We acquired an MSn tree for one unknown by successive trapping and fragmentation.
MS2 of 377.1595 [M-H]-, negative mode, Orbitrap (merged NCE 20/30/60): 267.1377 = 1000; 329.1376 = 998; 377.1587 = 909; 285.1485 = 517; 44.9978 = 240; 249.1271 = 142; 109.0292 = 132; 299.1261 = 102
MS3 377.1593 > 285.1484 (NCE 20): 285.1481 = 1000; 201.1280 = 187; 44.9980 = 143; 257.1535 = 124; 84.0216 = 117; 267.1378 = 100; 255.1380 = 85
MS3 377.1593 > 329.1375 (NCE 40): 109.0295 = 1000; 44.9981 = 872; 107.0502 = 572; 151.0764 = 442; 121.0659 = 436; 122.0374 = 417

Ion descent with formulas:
C20H25O7- -(C2H4O4)-> C18H21O3-
C20H25O7- -(CH4O2)-> C19H21O5-
{"formula": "C20H26O7", "class": "Lactones / Gamma butyrolactones", "smiles": "CC1CC2OCC3(O)CCC(O)C(C14CC(c1ccoc1)OC4=O)C23CO", "name": "challenge-201"}
